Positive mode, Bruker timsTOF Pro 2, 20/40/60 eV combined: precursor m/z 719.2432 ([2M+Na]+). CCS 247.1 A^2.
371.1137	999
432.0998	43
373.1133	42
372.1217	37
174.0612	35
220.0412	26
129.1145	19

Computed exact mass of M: 348.1256
Give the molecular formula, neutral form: C16H20N4O3S
Functional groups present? aniline nitrogen, sulfonamide, urea, benzene ring, pyridine
Which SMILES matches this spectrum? c1cccc(NS(C)(=O)=O)c1C(C)NC(=O)NCc1cccnc1
